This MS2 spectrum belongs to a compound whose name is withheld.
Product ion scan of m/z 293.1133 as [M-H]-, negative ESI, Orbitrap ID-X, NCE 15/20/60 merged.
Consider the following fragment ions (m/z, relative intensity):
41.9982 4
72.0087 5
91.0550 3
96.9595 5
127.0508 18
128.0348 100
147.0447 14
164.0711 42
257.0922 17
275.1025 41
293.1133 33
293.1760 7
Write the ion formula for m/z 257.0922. C14H13N2O3-. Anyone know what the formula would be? C14H18N2O5. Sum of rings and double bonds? 7. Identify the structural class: Organic acids and derivatives > Carboxylic acids and derivatives > Amino acids, peptides, and analogues. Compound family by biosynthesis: Amino acids and Peptides > Small peptides > Dipeptides. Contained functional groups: carboxylic acid, amide, primary amine, benzene ring. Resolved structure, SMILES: NC(CCC(=O)NC(Cc1ccccc1)C(=O)O)C(=O)O. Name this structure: H-gamma-glu-phe-oh. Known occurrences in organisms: Allium sativum, Allium cepa.
